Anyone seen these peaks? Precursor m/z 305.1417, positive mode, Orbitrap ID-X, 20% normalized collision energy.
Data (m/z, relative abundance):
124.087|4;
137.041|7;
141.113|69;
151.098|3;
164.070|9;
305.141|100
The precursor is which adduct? [M+H]+. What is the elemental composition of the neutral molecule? C15H20N4OS. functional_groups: amide, thiophene. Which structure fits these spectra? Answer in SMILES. CC(CNC(=O)C1CCCc2sccc21)c1nncn1C.
